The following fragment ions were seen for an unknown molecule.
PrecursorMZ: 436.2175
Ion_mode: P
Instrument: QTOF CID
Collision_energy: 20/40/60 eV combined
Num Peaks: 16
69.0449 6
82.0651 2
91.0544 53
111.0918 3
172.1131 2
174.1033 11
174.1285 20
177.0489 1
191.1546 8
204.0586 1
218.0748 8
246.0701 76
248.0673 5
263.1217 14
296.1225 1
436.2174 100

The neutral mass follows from [M+H]+ as 436.2175 - 1.0073 = 435.2102 Da.
10 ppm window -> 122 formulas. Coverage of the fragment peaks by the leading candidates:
C20H32ClF2N3O3 +0.5 ppm, 100%
C21H30FN5O2S -0.5 ppm, 100%
C22H34N3O2PS -1.6 ppm, 100%
C24H29N5OS +2.2 ppm, 100%
Fragment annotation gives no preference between C24H29N5OS and C20H32ClF2N3O3; C24H29N5OS is the formula (+2.2 ppm, RDBE 13).
Main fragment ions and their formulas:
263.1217 C14H19N2OS+, loss of C10H11N3
246.0701 C12H12N3OS+, loss of C12H18N2
218.0748 C11H12N3S+, loss of C13H18N2O
191.1546 C12H19N2+, loss of C12H11N3OS
174.1285 C12H16N+, loss of C12H14N4OS
174.1033 C10H12N3+, loss of C14H18N2OS
111.0918 C6H11N2+, loss of C18H19N3OS
91.0544 C7H7+, loss of C17H23N5OS; benzyl/tropylium
Annotated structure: N-(1-benzylpiperidin-4-yl)-2-{[5-methyl-4-(4-methylphenyl)-4H-1,2,4-triazol-3-yl]sulfanyl}acetamide (C24H29N5OS), Cc1ccc(-n2c(C)nnc2SCC(=O)NC2CCN(Cc3ccccc3)CC2)cc1
